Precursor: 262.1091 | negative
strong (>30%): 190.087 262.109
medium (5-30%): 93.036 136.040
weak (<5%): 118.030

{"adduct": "[M-H]-", "candidate_formulas": "C14H17NO4 (+2.4 ppm), C15H13N5 (-2.7 ppm), C9H18ClN5O2 (+5.6 ppm), C12H14FN5O (-7.1 ppm), C5H16F3N7S (+9.0 ppm); 15 CHNOPSFCl formulas within 10 ppm", "formula": "C14H17NO4", "fragments": "190.087 C11H12NO2-, 136.040 C7H6NO2-, 93.036 C6H5O-", "rdbe": "7", "smiles": "O=C(O)CCNC(=O)c1ccccc1OCC1CC1", "name": "3-{[2-(cyclopropylmethoxy)phenyl]formamido}propanoic acid", "instrument": "Bruker timsTOF Pro 2", "collision_energy": "20/40/60 eV combined", "ccs": "163.5"}
